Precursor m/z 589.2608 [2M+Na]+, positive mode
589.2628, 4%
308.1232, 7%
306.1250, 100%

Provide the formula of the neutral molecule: C13H21N3O2S. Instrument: Bruker timsTOF Pro 2. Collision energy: stepped 20/40/60 eV. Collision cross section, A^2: 243.8.
